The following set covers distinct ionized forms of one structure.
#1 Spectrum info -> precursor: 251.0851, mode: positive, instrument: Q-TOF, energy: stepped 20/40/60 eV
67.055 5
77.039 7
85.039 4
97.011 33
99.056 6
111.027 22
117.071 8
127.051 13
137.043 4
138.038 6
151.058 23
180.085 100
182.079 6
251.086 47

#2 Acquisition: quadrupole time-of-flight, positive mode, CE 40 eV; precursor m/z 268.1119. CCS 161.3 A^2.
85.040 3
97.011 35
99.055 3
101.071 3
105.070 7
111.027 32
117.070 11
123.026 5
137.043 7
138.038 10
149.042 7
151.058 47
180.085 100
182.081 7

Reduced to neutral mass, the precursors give 267.1044 from 251.0851 as [M+H-NH3]+; 267.1046 from 268.1119 as [M+H]+.
Neutral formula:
C12H17N3O2S
Fragment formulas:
from the [M+H-NH3]+ precursor, 180.085 C10H14NS+; 151.058 C9H11S+; 127.051 C5H7N2O2+; 111.027 C6H7S+; 97.011 C5H5S+
Which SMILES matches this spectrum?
CC1CC(c2ccsc2)CN1CC(=O)NC(N)=O
